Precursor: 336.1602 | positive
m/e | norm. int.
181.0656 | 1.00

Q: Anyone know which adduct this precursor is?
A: [M+H]+
Q: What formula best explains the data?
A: C21H21NO3
Q: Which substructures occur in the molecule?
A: amide; alcohol; benzene ring; pyrrolidine
Q: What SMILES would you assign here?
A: O=C(C1c2ccccc2Oc2ccccc21)N1CCC2(CCC2O)C1
Q: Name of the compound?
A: 6-(9H-xanthene-9-carbonyl)-6-azaspiro[3.4]octan-1-ol
Q: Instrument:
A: Bruker timsTOF Pro 2
Q: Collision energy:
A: 40 eV
Q: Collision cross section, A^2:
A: 178.2
